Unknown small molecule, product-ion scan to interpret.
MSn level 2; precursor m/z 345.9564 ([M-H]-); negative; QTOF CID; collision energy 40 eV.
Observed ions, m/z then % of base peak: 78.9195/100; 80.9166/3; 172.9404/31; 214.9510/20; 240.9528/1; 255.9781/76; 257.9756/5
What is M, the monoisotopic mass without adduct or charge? 346.9627
Precursor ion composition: C12H10BrFNO3S-
Q: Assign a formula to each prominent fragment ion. 255.9781 C10H8BrFNO-, 172.9404 C6H3BrF-, 78.9195 Br-
Determine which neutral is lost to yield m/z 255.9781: C2H2O2S
Top-ranked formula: C12H11BrFNO3S
What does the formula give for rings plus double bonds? 7
Resolved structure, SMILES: N(C(=O)c1cc(F)cc(Br)c1)C1(C(=O)O)CCSC1
